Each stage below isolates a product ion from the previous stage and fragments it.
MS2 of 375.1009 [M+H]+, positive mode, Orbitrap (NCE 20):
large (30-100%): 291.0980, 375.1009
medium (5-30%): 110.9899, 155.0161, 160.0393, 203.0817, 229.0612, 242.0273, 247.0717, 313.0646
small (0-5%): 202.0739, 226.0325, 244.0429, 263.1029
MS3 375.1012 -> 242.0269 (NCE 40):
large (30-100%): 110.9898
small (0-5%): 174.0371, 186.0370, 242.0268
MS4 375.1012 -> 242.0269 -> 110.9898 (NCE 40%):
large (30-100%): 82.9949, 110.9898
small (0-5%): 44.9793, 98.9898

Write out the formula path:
C18H19N2O5S+ -(C5H11NO3)-> C13H8NO2S+ -(C8H5NO)-> C5H3OS+
formula	C18H18N2O5S
smiles	C1(c2ccccn2)C(C(=O)c2cccs2)=C(O)C(=O)N1CCOCCO
